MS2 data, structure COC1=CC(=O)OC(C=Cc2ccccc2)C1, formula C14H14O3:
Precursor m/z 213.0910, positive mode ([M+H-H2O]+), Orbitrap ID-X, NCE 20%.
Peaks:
strong (>30%): 153.0694 [C12H9+] 181.0641 [C13H9O+] 185.0955 [C13H13O+] 213.0905 [C14H13O2+]
medium (5-30%): 55.0175 [C3H3O+] 170.0721 [C12H10O+] 198.0672 [C13H10O2+]
